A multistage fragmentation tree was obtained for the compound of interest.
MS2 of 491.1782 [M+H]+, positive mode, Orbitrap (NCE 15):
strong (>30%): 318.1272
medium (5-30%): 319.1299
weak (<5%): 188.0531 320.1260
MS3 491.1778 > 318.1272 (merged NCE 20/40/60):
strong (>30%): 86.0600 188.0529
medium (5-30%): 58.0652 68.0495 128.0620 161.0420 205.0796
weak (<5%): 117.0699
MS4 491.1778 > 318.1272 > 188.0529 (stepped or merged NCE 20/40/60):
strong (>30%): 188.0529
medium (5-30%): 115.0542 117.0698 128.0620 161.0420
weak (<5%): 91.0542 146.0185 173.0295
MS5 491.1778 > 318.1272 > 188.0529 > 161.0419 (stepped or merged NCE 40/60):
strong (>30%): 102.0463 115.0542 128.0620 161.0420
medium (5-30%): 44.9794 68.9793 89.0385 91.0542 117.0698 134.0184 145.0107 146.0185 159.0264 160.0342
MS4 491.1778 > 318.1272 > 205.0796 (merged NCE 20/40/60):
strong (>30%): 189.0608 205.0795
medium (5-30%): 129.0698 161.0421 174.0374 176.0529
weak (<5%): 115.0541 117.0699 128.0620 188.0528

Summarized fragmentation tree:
C23H31N4O4S2+ -(C7H11NO2S)-> C16H20N3O2S+ -(C5H10N2O2)-> C11H10NS+ -(CHN)-> C10H9S+
C23H31N4O4S2+ -(C7H11NO2S)-> C16H20N3O2S+ -(C5H7NO2)-> C11H13N2S+
1. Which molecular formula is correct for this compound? C23H30N4O4S2
2. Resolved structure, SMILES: CC(=O)NC(C(=O)N1CC(O)CC1C(=O)NCc1ccc(-c2scnc2C)cc1)C(C)(C)S
